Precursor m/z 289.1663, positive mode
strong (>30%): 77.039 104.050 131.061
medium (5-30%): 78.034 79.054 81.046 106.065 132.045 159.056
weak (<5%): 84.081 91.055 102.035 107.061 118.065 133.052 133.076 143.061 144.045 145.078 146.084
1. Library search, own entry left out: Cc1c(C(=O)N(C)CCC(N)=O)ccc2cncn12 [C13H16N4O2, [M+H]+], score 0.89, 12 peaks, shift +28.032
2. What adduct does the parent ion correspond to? [M+H]+
3. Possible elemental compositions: C15H20N4O2 (+1.4 ppm), C12H24ClF3N2 (+3.5 ppm), C13H25N2O3P (-4.4 ppm), C10H20F4N4O (+5.9 ppm); 15 CHNOPSFCl formulas within 10 ppm
4. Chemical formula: C15H20N4O2
5. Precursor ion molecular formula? C15H21N4O2+
6. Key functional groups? amide; pyridine; imidazole
7. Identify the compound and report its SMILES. Cc1c(C(=O)N(CC(N)=O)CC(C)C)ccc2cncn12
8. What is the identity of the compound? 2-(1-{5-methylimidazo[1,5-a]pyridin-6-yl}-N-(2-methylpropyl)formamido)acetamide
9. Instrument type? Bruker timsTOF Pro 2
10. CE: 60 eV
11. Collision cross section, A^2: 171.1
